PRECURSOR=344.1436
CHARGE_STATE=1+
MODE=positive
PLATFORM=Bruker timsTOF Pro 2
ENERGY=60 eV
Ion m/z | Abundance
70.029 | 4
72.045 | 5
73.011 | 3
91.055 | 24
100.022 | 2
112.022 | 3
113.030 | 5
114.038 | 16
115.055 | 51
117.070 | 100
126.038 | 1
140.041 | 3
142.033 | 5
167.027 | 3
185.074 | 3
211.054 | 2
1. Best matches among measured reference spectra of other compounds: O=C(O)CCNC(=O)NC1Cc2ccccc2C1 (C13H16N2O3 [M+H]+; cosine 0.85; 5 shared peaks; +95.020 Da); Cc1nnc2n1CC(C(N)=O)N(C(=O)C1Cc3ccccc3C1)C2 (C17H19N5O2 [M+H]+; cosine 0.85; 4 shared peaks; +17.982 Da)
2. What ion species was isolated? [M+H]+
3. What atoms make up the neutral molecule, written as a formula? C18H21N3O2S
4. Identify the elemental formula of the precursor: C18H22N3O2S+
5. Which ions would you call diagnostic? 91.055 = benzyl/tropylium
6. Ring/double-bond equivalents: 10
7. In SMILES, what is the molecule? Cc1csc(C2CN(C(=O)NC3CCc4ccccc43)CCO2)n1
8. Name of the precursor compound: N-(2,3-dihydro-1H-inden-1-yl)-2-(4-methyl-1,3-thiazol-2-yl)morpholine-4-carboxamide
